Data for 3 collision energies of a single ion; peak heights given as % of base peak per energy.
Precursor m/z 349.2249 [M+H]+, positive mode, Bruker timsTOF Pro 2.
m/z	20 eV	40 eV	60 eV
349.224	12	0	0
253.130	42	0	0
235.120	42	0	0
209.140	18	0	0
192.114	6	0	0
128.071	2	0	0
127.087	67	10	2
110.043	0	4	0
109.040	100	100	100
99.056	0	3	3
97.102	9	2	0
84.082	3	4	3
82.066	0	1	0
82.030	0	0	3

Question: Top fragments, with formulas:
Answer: 253.130 C11H17N4O3+; 235.120 C11H15N4O2+; 209.140 C10H17N4O+; 127.087 C6H11N2O+; 109.040 C5H5N2O+
Question: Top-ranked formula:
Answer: C18H28N4O3
Question: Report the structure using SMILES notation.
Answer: Cn1cc(C(=O)NC2CCN(C(=O)OCC3CCCCC3)CC2)cn1
